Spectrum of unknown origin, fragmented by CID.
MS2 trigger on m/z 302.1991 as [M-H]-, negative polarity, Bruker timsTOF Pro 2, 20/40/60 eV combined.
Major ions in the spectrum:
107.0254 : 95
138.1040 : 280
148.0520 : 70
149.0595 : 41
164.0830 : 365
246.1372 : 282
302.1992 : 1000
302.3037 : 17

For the [M-H]- case the neutral comes to 302.1991 + 1.0073 = 303.2064 Da.
Neutral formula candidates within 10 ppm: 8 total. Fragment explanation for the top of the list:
C16H25N5O +1.5 ppm, 100%
C13H26FN5O2 -2.2 ppm, 50%
C14H30N3O2P -3.9 ppm, 50%
C15H30ClN3O -4.5 ppm, 50%
Top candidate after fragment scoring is C16H25N5O at +1.5 ppm with RDBE 7.
The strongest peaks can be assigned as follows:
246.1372 C12H16N5O-, loss of butene (C4H8)
164.0830 C8H10N3O-, loss of C8H14N2
138.1040 C7H12N3-, loss of C9H12N2O
107.0254 C5H3N2O-, loss of C11H21N3
Verdict: N-(1,3-di-tert-butyl-1H-pyrazol-5-yl)-2-(1H-pyrazol-1-yl)acetamide, formula C16H25N5O, SMILES CC(C)(C)c1cc(NC(=O)Cn2cccn2)n(C(C)(C)C)n1.
